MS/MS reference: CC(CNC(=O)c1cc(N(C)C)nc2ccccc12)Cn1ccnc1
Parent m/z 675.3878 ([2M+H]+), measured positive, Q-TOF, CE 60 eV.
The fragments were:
MID at m/z 228.113.
HIGH at m/z 199.086,270.161.
Ion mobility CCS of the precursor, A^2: 246.1
